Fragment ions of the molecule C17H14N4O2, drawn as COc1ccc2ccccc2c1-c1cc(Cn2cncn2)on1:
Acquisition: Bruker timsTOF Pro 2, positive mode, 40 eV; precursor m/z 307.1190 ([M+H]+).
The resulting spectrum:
275.094 -> 4 [C16H11N4O+] | 249.080 -> 4 | 247.098 -> 4 [C15H11N4+] | 210.092 -> 18 [C14H12NO+] | 195.068 -> 100 | 194.061 -> 15 [C13H8NO+] | 193.077 -> 9 | 192.081 -> 2 [C14H10N+] | 181.066 -> 3 | 169.053 -> 3 | 167.073 -> 20 [C12H9N+] | 166.065 -> 3 [C12H8N+] | 165.070 -> 3 | 158.073 -> 4 | 115.055 -> 6 [C9H7+]
CCS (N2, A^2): 181.5
